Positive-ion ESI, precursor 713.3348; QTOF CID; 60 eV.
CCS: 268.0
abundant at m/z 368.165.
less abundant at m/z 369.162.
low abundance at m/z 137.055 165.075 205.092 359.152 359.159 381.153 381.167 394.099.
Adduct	[2M+Na]+
Formula	C20H24FNO3
